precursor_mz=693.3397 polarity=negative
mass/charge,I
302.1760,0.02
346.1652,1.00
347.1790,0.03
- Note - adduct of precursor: [2M-H]-
- Neutral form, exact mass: 347.1733
- What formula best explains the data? C19H25NO5
- Anyone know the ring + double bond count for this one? 8
- Proposed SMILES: COc1cc(C2(C(=O)N3CCOC(C(=O)O)C3)CCCC2)ccc1C
- Instrument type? Bruker timsTOF Pro 2
- CE: 40 eV
- Collision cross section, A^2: 255.6
